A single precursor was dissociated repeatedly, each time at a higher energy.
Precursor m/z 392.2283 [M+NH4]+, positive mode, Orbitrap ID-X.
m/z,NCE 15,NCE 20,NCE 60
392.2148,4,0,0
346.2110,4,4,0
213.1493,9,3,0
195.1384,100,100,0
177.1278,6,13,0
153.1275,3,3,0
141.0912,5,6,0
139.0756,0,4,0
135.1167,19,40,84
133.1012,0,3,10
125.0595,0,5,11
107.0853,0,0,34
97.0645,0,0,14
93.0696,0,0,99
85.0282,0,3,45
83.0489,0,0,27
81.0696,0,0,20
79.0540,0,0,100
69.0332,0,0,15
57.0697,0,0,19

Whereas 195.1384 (C12H19O2+) is the most intense fragment under gentle conditions, 79.0540 (C6H7+) prevails under harsh ones.
{"formula": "C18H30O8", "class": "Fatty acyl glycosides", "smiles": "CCC=CCC1C(CC(=O)O)CCC1OC1OC(CO)C(O)C(O)C1O", "reported_from": "Perilla frutescens"}
